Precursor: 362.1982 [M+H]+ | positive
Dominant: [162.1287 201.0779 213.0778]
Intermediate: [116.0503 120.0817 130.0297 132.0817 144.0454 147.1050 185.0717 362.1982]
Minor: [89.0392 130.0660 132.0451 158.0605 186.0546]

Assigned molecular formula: C21H23N5O. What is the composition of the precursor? C21H24N5O+. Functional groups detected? aniline nitrogen, benzene ring, pyrimidine. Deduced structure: CCC(C)c1ccccc1NCc1nnc2n(C)c(=O)c3ccccc3n12. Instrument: Bruker timsTOF Pro 2. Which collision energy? stepped 20/40/60 eV. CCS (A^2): 191.8.
